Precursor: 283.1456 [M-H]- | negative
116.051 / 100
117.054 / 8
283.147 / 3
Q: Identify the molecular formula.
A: C17H20N2O2
Q: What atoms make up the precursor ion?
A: C17H19N2O2-
Q: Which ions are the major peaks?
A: 116.051 C8H6N-
Q: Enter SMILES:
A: C1(CO)C2CCC(C2)C1NC(=O)c1c[nH]c2ccccc12
Q: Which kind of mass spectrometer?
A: Bruker timsTOF Pro 2
Q: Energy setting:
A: 40 eV
Q: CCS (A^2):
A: 172.0
